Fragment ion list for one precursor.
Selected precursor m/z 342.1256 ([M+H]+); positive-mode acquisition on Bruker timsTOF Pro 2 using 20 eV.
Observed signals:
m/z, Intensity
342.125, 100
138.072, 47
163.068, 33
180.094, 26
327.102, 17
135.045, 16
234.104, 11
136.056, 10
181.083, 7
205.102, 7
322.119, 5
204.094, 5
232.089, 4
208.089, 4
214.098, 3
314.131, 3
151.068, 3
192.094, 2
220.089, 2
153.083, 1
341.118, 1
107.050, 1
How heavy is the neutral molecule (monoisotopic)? 341.1176
Which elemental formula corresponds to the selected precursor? C18H17FN3O3+
Annotate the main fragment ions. 327.102 C17H14FN3O3+; 234.104 C12H13FN3O+; 180.094 C9H11FN3+; 138.072 C8H9FN+; 136.056 C8H7FN+
Which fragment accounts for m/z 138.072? C8H9FN+
Precursor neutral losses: CH3 (a methyl radical) to 327.102
Give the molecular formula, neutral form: C18H16FN3O3
Ring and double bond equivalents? 12
Can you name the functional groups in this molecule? aniline nitrogen; benzene ring; aryl fluoride
What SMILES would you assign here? N(Cc1noc(C2COc3ccccc3O2)n1)c1cc(C)cc(F)c1
